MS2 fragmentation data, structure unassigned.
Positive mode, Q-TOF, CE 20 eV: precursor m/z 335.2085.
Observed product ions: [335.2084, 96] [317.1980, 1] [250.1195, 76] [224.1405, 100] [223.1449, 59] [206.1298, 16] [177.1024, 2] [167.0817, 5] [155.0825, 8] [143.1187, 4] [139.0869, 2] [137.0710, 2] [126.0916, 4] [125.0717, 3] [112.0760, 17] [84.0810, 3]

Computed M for [M+H]+: 335.2085 - 1.0073 = 334.2012
10 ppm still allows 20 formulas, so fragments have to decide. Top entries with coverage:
C10H26N10OS +0.1 ppm, 94%
C17H26N4O3 +2.2 ppm, 100%
C15H31N2O4P -2.8 ppm, 78%
C12H27ClN8O +4.8 ppm, 91%
C11H27N8O2P +5.3 ppm, 94%
The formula C17H26N4O3 best accounts for the observed fragments, at +2.2 ppm and RDBE 7.
The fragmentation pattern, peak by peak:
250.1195 C12H16N3O3+, loss of C5H11N
224.1405 C11H18N3O2+, loss of C6H9NO
223.1449 C12H19N2O2+, loss of C5H8N2O
206.1298 C11H16N3O+, loss of C6H11NO2
167.0817 C8H11N2O2+, loss of C9H16N2O
155.0825 C7H11N2O2+, loss of C10H16N2O
143.1187 C7H15N2O+, loss of C10H12N2O2
126.0916 C7H12NO+, loss of C10H15N3O2
112.0760 C6H10NO+, loss of C11H17N3O2
Annotated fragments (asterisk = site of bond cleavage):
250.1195 *C(=O)N1CCCC(C(=O)NCc2cc(C)on2)C1
224.1405 *N1CCCC(C(=O)NCc2cc(C)on2)C1
223.1449 *C(=O)C1CCCN(C(=O)NC2CCCC2)C1
112.0760 *C(=O)NC1CCCC1
These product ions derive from Cc1cc(CNC(=O)C2CCCN(C(=O)NC3CCCC3)C2)no1, molecular formula C17H26N4O3.
